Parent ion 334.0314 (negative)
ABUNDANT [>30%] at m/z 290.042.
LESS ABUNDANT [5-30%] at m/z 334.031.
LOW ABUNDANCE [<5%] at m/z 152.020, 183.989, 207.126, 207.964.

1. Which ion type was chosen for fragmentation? [M-H]-
2. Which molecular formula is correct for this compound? C13H15ClFNO4S
3. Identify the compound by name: 1-(2-chloro-4-fluorobenzenesulfonyl)-6-methylpiperidine-3-carboxylic acid
4. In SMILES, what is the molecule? C1(C)CCC(C(=O)O)CN1S(=O)(=O)c1ccc(F)cc1Cl
5. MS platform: Bruker timsTOF Pro 2
6. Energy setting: stepped 20/40/60 eV
7. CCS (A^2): 174.8
